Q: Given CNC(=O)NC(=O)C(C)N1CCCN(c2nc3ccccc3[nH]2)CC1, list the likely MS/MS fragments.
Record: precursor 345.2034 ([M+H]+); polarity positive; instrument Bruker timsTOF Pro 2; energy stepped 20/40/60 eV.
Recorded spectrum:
84.081 / 4 = C5H10N+
110.097 / 2 = C7H12N+
134.072 / 2 = C7H8N3+
146.073 / 13 = C8H8N3+
160.088 / 10 = C9H10N3+
172.088 / 6 = C10H10N3+
174.104 / 36 = C10H12N3+
200.119 / 13 = C12H14N3+
226.135 / 4 = C14H16N3+
243.161 / 23 = C14H19N4+
314.162 / 100 = C16H20N5O2+
345.204 / 5 = C17H25N6O2+
